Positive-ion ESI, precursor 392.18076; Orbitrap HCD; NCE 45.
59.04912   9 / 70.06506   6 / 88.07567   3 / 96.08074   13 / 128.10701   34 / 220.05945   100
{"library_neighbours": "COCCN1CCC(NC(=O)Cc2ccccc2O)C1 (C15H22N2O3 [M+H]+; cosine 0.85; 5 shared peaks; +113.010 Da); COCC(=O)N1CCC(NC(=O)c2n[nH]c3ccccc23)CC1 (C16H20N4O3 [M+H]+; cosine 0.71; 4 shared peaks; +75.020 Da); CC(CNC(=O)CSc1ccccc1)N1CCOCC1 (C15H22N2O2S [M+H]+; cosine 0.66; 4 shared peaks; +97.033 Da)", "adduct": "[M+H]+", "formula": "C20H26FN3O2S", "diagnostic_ions": "70.06506 = pyrrolinium (proline/pyrrolidine immonium)", "rdbe": "9", "smiles": "COCCN1CCC(NC(=O)C(C)(C)c2csc(-c3ccccc3F)n2)C1"}
